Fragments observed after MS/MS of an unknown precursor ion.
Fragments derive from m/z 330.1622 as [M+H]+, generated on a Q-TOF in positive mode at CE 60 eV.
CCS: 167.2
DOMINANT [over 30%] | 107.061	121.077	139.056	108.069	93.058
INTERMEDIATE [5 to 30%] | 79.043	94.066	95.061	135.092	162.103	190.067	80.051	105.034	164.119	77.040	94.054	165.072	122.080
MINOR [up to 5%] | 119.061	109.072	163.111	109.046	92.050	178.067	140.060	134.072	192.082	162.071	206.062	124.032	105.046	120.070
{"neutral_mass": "329.1540", "fragments": "192.082 C11H11FNO+; 190.067 C11H9FNO+; 178.067 C10H9FNO+; 162.103 C9H12N3+; 139.056 C8H8FO+; 135.092 C8H11N2+; 109.046 C7H6F+; 108.069 C6H8N2+", "diagnostic_ions": "109.046 = fluorobenzyl", "formula": "C18H20FN3O2", "rdbe": "10", "smiles": "COc1ccc(CC(=O)N2CCN(c3ccncc3)CC2)cc1F"}
